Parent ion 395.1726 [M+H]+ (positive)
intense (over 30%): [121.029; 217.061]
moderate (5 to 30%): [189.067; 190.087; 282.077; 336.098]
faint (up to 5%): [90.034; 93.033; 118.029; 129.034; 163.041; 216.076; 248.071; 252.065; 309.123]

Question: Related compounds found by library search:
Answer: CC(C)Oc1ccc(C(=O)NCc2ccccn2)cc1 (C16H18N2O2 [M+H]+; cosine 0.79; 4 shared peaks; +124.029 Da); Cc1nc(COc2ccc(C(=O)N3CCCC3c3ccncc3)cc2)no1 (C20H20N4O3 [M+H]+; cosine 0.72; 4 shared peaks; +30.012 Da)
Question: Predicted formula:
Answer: C21H22N4O4
Question: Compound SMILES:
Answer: CCCNC(=O)c1ccc(NC(=O)c2cccc(-c3nnc(COC)o3)c2)cc1
Question: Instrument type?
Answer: Bruker timsTOF Pro 2
Question: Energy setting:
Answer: 40 eV
Question: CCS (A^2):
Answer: 197.1
